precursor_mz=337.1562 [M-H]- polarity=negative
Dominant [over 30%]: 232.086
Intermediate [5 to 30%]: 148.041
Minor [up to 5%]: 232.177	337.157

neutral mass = 338.1630
formula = C20H22N2O3
precursor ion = C20H21N2O3-
fragments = 232.086 C12H12N2O3-, 148.041 C8H6NO2-
smiles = Cc1cc(OC(C)c2ccccc2)ccc1NC(=O)C1CCC(=O)N1
instrument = Bruker timsTOF Pro 2
collision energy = 20 eV
ccs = 194.4
